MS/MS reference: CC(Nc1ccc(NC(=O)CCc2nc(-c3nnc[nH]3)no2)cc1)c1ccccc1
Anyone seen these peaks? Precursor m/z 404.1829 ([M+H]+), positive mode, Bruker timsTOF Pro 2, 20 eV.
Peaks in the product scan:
301.130  2
301.120  11
300.122  100 C13H14N7O2+
282.110  9 C13H12N7O+
192.052  33 C7H6N5O2+
164.057  2 C6H6N5O+
105.071  11 C8H9+
CCS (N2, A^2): 195.1
